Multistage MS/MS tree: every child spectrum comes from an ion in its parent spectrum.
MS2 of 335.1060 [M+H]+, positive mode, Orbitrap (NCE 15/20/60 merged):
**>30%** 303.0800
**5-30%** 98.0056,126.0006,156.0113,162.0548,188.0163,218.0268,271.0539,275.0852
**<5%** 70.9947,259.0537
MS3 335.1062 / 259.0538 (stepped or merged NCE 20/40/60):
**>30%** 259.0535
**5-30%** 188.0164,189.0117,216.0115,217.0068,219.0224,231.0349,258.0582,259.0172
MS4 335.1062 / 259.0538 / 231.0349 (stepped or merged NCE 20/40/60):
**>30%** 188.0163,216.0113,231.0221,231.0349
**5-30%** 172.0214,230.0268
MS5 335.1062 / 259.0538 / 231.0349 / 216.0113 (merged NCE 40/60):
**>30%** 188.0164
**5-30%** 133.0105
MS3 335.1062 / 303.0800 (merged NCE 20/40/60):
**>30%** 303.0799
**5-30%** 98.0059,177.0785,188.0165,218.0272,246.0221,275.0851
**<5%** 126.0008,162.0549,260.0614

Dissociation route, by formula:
C16H19N2O4S+, minus C3H8O2 gives C13H11N2O2S+, minus CH2N gives C12H9NO2S+, minus CH3 gives C11H6NO2S+
C16H19N2O4S+, minus CH4O gives C15H15N2O3S+
1. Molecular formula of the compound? C16H18N2O4S
2. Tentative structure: COCc1ncsc1C(=O)N1CC(C)Oc2ccc(OC)cc21
